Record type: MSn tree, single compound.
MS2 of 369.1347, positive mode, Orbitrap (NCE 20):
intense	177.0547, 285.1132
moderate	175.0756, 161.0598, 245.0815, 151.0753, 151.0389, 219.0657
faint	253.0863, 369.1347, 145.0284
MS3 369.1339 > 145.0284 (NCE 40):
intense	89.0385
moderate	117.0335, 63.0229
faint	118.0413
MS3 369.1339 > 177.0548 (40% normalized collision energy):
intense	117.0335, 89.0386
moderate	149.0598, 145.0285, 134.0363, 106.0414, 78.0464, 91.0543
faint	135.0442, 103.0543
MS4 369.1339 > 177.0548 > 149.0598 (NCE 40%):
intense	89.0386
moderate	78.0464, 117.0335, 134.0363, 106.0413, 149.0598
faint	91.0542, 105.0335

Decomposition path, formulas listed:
C21H21O6+ -(C12H16O4)-> C9H5O2+
C21H21O6+ -(C11H12O3)-> C10H9O3+ -(CO)-> C9H9O2+
Question: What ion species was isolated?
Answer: [M+H]+
Question: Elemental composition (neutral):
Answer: C21H20O6
Question: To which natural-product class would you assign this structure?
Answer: Shikimates and Phenylpropanoids > Diarylheptanoids > Linear diarylheptanoids
Question: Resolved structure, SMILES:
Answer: COc1cc(C=CC(=O)CC(=O)C=Cc2ccc(O)c(OC)c2)ccc1O
Question: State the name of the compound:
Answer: curcumin
